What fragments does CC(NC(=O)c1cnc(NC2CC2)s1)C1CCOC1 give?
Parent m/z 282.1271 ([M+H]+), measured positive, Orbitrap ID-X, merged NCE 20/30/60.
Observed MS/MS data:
above 30% of base peak: [141.0480 [C6H9N2S+],167.0274 [C7H7N2OS+],282.1272 [C13H20N3O2S+]]
5-30%: [100.0087 [C3H4N2S+],113.0165 [C4H5N2S+],114.0369,174.0661,184.0540 [C7H10N3OS+]]
